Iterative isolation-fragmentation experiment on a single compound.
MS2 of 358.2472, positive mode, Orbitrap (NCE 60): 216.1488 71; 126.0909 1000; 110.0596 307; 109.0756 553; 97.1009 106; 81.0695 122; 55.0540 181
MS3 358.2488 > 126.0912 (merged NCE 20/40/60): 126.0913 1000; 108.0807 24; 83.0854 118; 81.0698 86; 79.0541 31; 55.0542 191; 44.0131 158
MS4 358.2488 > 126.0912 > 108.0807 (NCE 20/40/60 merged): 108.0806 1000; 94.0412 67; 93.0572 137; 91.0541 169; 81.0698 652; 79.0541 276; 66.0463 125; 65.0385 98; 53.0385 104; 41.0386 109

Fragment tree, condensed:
C21H32N3O2+ -(C14H20N2O)-> C7H12NO+ -(H2O)-> C7H10N+
ADDUCT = [M+H]+
FORMULA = C21H31N3O2
NAME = 4-(2-cyclohexylacetamido)-N-[(pyridin-2-yl)methyl]cyclohexane-1-carboxamide
SMILES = O=C(CC1CCCCC1)NC1CCC(C(=O)NCc2ccccn2)CC1
